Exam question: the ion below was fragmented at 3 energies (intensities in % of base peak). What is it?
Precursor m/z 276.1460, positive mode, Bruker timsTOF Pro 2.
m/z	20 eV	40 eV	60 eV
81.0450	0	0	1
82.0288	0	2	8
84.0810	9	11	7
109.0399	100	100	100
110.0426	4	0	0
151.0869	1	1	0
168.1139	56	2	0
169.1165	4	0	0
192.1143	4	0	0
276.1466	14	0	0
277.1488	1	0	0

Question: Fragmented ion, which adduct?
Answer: [M+H]+
Question: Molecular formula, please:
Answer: C13H17N5O2
Question: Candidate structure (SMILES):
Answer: Cc1[nH]ncc1C(=O)NC1CCCC1Oc1cn[nH]c1
Question: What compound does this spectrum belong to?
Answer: 5-methyl-N-[(1S,2R)-2-(1H-pyrazol-4-yloxy)cyclopentyl]-1H-pyrazole-4-carboxamide
